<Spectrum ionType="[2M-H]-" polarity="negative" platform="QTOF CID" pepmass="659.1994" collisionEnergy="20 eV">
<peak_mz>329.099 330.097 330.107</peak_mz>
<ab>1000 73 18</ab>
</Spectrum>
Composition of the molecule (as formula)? C17H18N2O3S
